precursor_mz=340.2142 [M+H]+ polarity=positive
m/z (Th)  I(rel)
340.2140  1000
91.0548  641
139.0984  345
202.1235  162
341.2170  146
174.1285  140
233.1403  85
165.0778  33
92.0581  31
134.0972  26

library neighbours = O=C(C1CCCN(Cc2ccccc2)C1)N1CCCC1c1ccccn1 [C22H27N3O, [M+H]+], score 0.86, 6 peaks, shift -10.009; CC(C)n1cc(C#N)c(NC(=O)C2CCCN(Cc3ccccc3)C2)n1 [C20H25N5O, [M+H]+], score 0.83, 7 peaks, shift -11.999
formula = C19H25N5O
smiles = Cc1nnc(NC(=O)C2CCCN(Cc3ccccc3)C2)n1C1CC1
name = 1-benzyl-N-(4-cyclopropyl-5-methyl-4H-1,2,4-triazol-3-yl)piperidine-3-carboxamide
instrument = Bruker timsTOF Pro 2
collision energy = stepped 20/40/60 eV
ccs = 186.3
